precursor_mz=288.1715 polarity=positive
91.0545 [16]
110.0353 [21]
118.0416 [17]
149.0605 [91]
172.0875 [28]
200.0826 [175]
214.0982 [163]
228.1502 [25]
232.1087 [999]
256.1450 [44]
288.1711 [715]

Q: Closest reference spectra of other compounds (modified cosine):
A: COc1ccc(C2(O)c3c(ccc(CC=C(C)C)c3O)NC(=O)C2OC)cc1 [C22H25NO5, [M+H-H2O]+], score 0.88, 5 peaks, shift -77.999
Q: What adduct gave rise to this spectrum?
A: [M+H]+
Q: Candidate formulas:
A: C11H24F3N3S (-0.3 ppm), C13H22FN3O3 (-1.0 ppm), C16H21N3O2 (+2.9 ppm), C11H19F2N7 (-9.7 ppm); 15 CHNOPSFCl formulas within 10 ppm
Q: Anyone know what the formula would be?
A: C16H21N3O2
Q: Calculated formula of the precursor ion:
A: C16H22N3O2+
Q: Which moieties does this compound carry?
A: amide; methoxy; benzene ring; pyrazole
Q: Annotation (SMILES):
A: COCc1ccc(C(=O)Nc2ccnn2CC(C)C)cc1
Q: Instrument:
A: Bruker timsTOF Pro 2
Q: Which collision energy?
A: 20 eV
Q: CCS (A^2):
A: 174.6
